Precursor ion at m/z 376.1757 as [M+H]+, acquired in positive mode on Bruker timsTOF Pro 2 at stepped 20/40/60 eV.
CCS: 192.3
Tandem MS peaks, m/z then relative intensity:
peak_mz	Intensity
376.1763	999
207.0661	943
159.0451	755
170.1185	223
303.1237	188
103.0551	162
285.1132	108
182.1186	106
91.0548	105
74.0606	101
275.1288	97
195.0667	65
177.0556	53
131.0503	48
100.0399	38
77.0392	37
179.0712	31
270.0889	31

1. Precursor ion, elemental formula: C20H26NO6+
2. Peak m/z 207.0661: C11H11O4+
3. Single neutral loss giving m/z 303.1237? C3H7NO
4. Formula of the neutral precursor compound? C20H25NO6
5. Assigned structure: c12c(O)c(CC=C(C)CCC(=O)N3CC(O)C3)c(OC)c(C)c1COC2=O
